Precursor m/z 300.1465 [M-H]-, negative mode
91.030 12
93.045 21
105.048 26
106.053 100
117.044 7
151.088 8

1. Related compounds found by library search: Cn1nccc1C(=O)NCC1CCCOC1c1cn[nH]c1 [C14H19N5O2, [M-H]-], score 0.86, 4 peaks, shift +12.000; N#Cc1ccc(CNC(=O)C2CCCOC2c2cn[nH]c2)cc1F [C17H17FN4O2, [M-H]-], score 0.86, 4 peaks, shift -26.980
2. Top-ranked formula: C15H19N5O2
3. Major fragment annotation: 151.088 C8H11N2O-; 106.053 C6H6N2-; 93.045 C5H5N2-; 91.030 C5H3N2-
4. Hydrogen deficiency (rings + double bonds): 9
5. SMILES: Cc1ncncc1C(=O)NCC1CCCOC1c1cn[nH]c1
6. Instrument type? Bruker timsTOF Pro 2
7. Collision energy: 60 eV
8. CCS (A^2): 172.2
